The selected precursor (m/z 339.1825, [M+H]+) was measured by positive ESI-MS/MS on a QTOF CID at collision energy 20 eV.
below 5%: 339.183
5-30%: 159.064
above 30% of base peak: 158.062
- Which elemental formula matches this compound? C19H22N4O2
- Deduce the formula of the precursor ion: C19H23N4O2+
- Putative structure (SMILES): Cc1nc(C2(NC(=O)c3cn(C)c4ccccc34)CCCCC2)no1
